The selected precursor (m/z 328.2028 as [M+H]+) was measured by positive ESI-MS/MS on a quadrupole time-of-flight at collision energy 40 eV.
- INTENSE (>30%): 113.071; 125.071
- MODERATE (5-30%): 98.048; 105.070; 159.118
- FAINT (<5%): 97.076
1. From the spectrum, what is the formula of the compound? C19H25N3O2
2. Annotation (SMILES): COc1nn(C)cc1CNC(=O)C1(c2ccccc2C)CCCC1
